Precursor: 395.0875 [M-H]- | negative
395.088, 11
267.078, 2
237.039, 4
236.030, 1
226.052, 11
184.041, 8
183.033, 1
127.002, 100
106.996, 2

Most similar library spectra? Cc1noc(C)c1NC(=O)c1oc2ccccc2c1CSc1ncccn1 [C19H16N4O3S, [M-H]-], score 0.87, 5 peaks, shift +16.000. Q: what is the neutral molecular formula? C21H17FN2O3S. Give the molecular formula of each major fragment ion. 226.052 C13H8NO3-, 127.002 C6H4FS-. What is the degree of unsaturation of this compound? 14. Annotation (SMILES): Cc1noc(C)c1NC(=O)c1oc2ccccc2c1CSc1ccccc1F. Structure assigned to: N-(3,5-dimethyl-1,2-oxazol-4-yl)-3-{[(2-fluorophenyl)sulfanyl]methyl}-1-benzofuran-2-carboxamide. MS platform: Bruker timsTOF Pro 2. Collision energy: 20/40/60 eV combined. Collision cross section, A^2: 192.0.
